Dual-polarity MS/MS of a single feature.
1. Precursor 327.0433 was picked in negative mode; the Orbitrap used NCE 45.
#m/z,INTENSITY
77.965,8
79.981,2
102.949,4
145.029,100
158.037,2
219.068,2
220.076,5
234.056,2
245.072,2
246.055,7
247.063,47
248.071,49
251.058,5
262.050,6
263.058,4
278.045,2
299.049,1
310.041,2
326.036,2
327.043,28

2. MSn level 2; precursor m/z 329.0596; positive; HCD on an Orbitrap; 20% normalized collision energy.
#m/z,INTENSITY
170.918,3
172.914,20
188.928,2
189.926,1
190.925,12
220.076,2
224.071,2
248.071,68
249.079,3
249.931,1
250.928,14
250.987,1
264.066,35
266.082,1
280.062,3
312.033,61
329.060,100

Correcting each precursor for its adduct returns 328.0506 from 327.0433 as [M-H]-; 328.0523 from 329.0596 as [M+H]+.
- Top-ranked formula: C16H12N2O4S
- Fragment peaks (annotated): from the [M-H]- precursor, 248.071 C16H10NO2-; 247.063 C16H9NO2-; 246.055 C16H8NO2-; 220.076 C15H10NO-; 77.965 NO2S-
- Ontology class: Naphthoquinones
- Molecular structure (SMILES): O=C1C(Nc2ccc(S(N)(=O)=O)cc2)=CC(=O)c2ccccc21
